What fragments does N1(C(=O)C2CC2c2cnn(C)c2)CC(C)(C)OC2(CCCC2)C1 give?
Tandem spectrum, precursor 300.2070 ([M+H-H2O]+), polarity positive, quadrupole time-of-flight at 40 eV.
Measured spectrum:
mz 66.032 intens 4, mz 72.080 intens 4 C4H10N+, mz 79.054 intens 4 C6H7+, mz 80.050 intens 16 C5H6N+, mz 81.069 intens 6 C6H9+,
mz 94.065 intens 16 C6H8N+, mz 104.050 intens 6 C7H6N+, mz 108.044 intens 15 C6H6NO+, mz 121.076 intens 69 C7H9N2+, mz 122.060 intens 4 C7H8NO+,
mz 131.061 intens 7 C8H7N2+, mz 134.048 intens 9 C7H6N2O+, mz 149.071 intens 100 C8H9N2O+, mz 150.066 intens 4 C7H8N3O+, mz 152.144 intens 14 C10H18N+
Collision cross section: 175.6
